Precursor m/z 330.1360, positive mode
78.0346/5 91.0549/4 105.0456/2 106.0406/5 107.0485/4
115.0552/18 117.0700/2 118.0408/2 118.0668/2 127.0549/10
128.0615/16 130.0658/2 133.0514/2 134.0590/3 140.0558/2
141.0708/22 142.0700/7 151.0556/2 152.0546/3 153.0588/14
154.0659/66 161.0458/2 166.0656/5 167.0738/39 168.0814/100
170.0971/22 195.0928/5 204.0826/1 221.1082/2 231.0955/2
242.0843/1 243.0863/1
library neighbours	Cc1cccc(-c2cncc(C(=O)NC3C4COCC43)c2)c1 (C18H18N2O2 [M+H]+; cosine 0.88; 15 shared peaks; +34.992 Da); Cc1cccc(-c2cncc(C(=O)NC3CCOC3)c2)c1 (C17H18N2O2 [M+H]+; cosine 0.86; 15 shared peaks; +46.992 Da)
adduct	[M+H]+
formula	C19H15N5O
groups	amide; benzene ring; pyridine; pyrazole
smiles	Cc1ccc(-c2cncc(C(=O)Nc3cnc4[nH]ncc4c3)c2)cc1
name	5-(4-methylphenyl)-N-{1H-pyrazolo[3,4-b]pyridin-5-yl}pyridine-3-carboxamide
instrument	Bruker timsTOF Pro 2
collision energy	60 eV
ccs	188.1
